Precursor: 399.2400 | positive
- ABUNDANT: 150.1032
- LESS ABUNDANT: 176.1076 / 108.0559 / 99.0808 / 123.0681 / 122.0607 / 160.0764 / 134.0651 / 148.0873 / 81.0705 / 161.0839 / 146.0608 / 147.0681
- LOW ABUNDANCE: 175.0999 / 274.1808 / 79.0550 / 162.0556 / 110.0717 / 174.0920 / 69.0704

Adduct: [M+H]+
Candidate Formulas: C22H30N4O3 (+2.3 ppm), C17H36FN2O5P (-4.7 ppm), C18H36ClFN2O4 (-5.1 ppm); 60 CHNOPSFCl formulas within 10 ppm
Formula: C22H30N4O3
Fragments: 176.1076 C11H14NO+; 160.0764 C10H10NO+; 150.1032 C8H12N3+; 148.0873 C8H10N3+; 123.0681 C5H7N4+; 122.0607 C7H8NO+; 108.0559 C5H6N3+; 99.0808 C6H11O+
Smiles: Cc1ccc(NC2CCCN(c3cnn(C)c3)C2=O)cc1OCC1CCOCC1
Instrument: Bruker timsTOF Pro 2
Collision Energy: 60 eV
Ccs: 205.3
